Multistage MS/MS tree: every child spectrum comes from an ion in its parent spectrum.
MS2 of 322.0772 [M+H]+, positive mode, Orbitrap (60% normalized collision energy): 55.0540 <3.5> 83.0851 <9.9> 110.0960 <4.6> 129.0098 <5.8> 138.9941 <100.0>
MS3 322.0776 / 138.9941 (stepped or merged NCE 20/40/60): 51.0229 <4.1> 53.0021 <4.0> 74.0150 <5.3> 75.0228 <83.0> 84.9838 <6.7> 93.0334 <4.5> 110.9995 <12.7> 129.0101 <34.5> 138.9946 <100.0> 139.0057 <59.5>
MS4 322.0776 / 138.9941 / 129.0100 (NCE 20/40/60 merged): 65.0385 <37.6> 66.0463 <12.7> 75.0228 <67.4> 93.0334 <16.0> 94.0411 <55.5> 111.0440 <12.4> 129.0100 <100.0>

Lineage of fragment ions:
C15H17ClN3OS+, minus C8H13N3S gives C7H4ClO+
FORMULA: C15H16ClN3OS
SMILES: c1cc(C(=O)Nc2nnc(C3CCCCC3)s2)ccc1Cl
NAME: 4-chloro-N-(5-cyclohexyl-1,3,4-thiadiazol-2-yl)benzamide
